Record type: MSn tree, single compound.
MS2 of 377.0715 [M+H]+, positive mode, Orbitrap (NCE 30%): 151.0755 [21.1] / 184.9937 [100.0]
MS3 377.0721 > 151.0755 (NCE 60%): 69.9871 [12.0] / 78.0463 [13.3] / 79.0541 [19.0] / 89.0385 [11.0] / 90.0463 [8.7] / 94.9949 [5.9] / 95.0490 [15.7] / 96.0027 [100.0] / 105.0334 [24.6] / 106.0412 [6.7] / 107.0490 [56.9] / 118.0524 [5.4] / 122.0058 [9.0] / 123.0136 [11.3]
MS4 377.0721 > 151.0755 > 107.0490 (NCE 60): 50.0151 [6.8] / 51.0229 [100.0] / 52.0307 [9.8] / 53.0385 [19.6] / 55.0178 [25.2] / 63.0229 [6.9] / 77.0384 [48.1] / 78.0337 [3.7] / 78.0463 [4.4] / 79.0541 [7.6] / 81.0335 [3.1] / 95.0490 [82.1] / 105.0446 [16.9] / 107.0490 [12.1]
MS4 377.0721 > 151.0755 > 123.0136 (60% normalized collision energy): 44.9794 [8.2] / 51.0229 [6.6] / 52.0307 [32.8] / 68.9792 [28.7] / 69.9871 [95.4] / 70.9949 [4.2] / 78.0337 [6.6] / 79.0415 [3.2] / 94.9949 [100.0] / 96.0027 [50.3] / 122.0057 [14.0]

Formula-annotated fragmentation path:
C18H18ClN2O3S+ -(C9H7ClN2OS)-> C9H11O2+ -(C2H4O)-> C7H7O+
- What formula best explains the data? C18H17ClN2O3S
- Structure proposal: COc1ccc(CCC(=O)Nc2nc3ccc(Cl)cc3s2)cc1OC
